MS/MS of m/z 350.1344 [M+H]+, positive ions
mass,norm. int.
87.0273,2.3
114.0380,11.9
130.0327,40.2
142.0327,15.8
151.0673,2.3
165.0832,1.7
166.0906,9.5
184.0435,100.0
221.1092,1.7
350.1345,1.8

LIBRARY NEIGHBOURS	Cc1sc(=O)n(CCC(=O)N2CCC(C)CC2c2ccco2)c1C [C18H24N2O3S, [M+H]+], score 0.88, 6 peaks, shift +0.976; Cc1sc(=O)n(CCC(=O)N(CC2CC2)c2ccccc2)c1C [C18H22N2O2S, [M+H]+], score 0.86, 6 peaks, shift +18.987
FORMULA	C17H20FN3O2S
FRAGMENTS	184.0435 C8H10NO2S+
GROUPS	amide, aniline nitrogen, benzene ring, thiazole, aryl fluoride
SMILES	n1(CCC(=O)N2CCN(C)c3cc(F)ccc32)c(C)c(C)sc1=O
INSTRUMENT	Bruker timsTOF Pro 2
COLLISION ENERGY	20/40/60 eV combined
CCS	177.1
